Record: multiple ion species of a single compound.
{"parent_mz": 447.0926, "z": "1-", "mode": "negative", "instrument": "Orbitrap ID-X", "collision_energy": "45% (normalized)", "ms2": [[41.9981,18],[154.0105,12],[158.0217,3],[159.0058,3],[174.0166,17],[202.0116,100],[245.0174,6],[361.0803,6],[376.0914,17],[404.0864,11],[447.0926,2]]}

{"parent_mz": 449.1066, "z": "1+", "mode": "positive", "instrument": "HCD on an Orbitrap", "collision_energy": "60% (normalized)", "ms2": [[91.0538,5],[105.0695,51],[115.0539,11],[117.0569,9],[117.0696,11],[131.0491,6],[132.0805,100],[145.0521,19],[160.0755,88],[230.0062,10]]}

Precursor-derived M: 448.0999 from 447.0926 as [M-H]-; 448.0993 from 449.1066 as [M+H]+.
Formula	C20H15F3N4O5
Fragments	from the [M+H]+ precursor, 160.0755 C10H10NO+, 132.0805 C9H10N+, 117.0696 C9H9+, 115.0539 C9H7+, 105.0695 C8H9+
Smiles	CC1(c2ccc(CNC(=O)c3cc4c(C(F)(F)F)cc(=O)[nH]c4o3)cc2)NC(=O)NC1=O
